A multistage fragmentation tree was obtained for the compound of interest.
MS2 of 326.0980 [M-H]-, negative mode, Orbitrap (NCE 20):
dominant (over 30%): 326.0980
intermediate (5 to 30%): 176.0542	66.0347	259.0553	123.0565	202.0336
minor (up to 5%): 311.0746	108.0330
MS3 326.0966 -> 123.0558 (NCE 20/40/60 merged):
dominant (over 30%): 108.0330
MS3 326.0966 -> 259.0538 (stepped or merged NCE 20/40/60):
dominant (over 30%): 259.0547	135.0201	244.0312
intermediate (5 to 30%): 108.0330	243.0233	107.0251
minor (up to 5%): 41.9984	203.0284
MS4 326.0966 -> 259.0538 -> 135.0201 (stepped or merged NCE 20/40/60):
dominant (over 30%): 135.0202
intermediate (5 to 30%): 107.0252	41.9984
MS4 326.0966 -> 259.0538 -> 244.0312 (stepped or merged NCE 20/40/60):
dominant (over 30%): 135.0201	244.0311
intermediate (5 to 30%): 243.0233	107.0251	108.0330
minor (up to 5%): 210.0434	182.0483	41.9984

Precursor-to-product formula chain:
C17H16N3O2S- -(C11H9NOS)-> C6H7N2O-
C17H16N3O2S- -(C4H5N)-> C13H11N2O2S- -(C7H8S)-> C6H3N2O2-
C17H16N3O2S- -(C4H5N)-> C13H11N2O2S- -(CH3)-> C12H8N2O2S-
Empirical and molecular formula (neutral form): C17H17N3O2S. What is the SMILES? COc1ccc(NC(=O)CC(c2ccsc2)n2cccc2)cn1.
